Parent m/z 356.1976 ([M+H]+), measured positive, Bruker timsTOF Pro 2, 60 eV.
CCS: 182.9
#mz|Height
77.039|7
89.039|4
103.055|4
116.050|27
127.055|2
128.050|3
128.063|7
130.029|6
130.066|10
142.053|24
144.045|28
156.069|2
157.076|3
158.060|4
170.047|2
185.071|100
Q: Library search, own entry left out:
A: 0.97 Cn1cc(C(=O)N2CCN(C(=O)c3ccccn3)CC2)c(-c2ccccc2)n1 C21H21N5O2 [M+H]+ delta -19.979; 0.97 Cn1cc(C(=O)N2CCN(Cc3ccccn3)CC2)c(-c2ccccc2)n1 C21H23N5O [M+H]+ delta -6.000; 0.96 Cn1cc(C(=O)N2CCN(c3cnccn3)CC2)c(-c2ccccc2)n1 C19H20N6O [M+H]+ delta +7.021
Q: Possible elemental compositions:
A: C20H25N3O3 (+2.1 ppm), C15H26ClN7O (+4.5 ppm), C10H29N9OS2 (-9.4 ppm); 42 CHNOPSFCl formulas within 10 ppm
Q: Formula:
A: C20H25N3O3
Q: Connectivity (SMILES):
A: Cn1cc(C(=O)N2CCOCC3(CCOCC3)C2)c(-c2ccccc2)n1
